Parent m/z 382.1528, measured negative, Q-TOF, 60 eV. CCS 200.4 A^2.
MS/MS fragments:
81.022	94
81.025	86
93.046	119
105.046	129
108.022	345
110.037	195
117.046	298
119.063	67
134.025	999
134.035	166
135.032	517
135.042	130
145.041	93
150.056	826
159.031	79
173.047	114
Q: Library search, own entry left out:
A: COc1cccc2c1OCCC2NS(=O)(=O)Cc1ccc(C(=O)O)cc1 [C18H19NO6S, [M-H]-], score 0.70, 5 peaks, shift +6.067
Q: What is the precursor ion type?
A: [M-H]-
Q: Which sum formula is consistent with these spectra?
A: C19H21N5O4
Q: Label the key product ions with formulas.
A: 93.046 C5H5N2-
Q: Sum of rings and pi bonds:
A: 12
Q: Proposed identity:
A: N-[1-(2,4-dimethoxyphenyl)ethyl]-5-methyl-1-(6-oxo-1,6-dihydropyridazin-3-yl)-1H-pyrazole-4-carboxamide
Q: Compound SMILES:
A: COc1ccc(C(C)NC(=O)c2cnn(-c3ccc(=O)[nH]n3)c2C)c(OC)c1
